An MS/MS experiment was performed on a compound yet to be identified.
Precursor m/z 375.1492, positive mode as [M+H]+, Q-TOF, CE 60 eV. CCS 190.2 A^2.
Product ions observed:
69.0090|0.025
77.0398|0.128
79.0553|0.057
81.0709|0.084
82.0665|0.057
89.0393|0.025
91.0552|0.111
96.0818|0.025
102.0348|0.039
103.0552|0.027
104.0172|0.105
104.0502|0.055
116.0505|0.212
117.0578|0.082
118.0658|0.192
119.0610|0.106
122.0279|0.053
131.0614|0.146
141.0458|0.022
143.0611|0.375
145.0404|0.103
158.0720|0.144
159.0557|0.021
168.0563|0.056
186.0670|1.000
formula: C18H22N4O3S
groups: sulfone, urea, benzene ring, pyrazole
smiles: O=C(Nc1ccn(-c2ccccc2)n1)N1CCC2(CCC2)S(=O)(=O)CC1
name: 5,5-dioxo-N-(1-phenyl-1H-pyrazol-3-yl)-5lambda6-thia-8-azaspiro[3.6]decane-8-carboxamide
